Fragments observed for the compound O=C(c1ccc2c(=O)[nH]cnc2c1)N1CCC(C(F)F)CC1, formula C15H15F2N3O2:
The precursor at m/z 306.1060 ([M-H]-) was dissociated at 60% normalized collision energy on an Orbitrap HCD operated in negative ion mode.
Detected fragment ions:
strong (>30%): 306.1058 286.0994 145.0403 144.0324
medium (5-30%): 266.0930 200.0461 173.0351 147.0196 93.0216
weak (<5%): 304.0902 214.0618 188.0461 170.0356 160.0273 158.0481 120.0325
